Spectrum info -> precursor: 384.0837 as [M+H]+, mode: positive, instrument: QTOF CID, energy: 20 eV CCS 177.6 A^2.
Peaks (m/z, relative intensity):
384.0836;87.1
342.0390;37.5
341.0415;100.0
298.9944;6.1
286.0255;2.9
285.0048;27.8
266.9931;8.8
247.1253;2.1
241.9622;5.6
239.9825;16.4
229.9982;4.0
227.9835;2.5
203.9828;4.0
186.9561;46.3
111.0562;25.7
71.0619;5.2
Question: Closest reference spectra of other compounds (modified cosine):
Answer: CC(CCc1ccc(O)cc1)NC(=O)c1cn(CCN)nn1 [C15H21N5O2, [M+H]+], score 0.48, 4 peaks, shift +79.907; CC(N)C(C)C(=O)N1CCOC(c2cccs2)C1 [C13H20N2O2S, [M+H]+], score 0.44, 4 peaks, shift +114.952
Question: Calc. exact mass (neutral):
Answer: 383.0757
Question: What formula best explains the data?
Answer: C15H19BrFN5O
Question: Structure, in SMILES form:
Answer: O=C(c1cn(CCN)nn1)N(Cc1cc(Br)ccc1F)C(C)C
